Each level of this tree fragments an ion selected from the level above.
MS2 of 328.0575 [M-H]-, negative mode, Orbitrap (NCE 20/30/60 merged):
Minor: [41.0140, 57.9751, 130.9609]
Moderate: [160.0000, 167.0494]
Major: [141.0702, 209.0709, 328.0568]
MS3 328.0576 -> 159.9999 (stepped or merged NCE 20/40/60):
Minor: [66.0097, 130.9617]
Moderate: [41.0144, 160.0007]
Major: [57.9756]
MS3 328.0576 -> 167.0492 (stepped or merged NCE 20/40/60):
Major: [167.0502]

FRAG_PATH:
C16H14N3OS2- -(C12H8O)-> C4H6N3S2-
C16H14N3OS2- -(C4H7N3S2)-> C12H7O-
formula	C16H15N3OS2
smiles	CCSc1nnc(NC(=O)Cc2cccc3ccccc23)s1
